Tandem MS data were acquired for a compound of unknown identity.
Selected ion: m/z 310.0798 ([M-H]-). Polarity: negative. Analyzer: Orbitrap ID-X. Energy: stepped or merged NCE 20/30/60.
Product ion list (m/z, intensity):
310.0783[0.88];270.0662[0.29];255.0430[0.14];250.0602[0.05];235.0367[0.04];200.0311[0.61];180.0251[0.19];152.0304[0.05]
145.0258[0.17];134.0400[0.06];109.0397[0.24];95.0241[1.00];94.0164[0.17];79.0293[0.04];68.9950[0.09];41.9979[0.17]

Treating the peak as [M-H]- leaves a neutral of 310.0798 + 1.0073 = 311.0871 Da.
For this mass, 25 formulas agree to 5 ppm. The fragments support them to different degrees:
C11H13N5O6 +1.6 ppm, 75%
C12H9N9O2 -2.7 ppm, 73%
C14H12F3N3O2 -3.5 ppm, 84%
C9H18N3O7P -3.7 ppm, 80%
C10H18ClN3O6 -4.3 ppm, 75%
C9H18N3O7P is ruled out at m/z 68.9950, a fragment that C14H12F3N3O2 explains as CF3-.
Assigned: C14H12F3N3O2; ppm error -3.5; rings + double bonds 9.
Major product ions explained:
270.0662 C14H9FN3O2-, loss of F2H2
255.0430 C13H6FN3O2-, loss of CH5F2
145.0258 C7H4F3-, loss of C7H7N3O2
109.0397 C5H5N2O-, loss of C9H6F3NO
95.0241 C4H3N2O-, loss of C10H8F3NO
94.0164 C4H2N2O-, loss of C10H9F3NO
41.9979 CNO-, loss of C13H11F3N2O; cyanate
Substructures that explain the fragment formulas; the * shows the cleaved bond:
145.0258 *c1ccccc1C(F)(F)F
109.0397 *c1cnc(OC)nc1
95.0241 *Oc1ncc(*)cn1
94.0164 *Oc1ncc(*)cn1
So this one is 2-METHOXY-N-{[2-(TRIFLUOROMETHYL)PHENYL]METHYL}PYRIMIDINE-5-CARBOXAMIDE, C14H12F3N3O2, with SMILES COc1ncc(C(=O)NCc2ccccc2C(F)(F)F)cn1.
